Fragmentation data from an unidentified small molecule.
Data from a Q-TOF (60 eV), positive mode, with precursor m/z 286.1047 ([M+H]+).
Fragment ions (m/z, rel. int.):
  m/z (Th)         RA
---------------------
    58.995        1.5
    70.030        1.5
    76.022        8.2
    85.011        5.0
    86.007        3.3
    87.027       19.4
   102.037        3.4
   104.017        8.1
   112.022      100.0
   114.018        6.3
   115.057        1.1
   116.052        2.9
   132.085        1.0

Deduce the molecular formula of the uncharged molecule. C12H19N3OS2. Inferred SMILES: CC(NC(=O)N1CCSC(C)C1C)c1nccs1. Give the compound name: 2,3-dimethyl-N-[1-(1,3-thiazol-2-yl)ethyl]thiomorpholine-4-carboxamide.
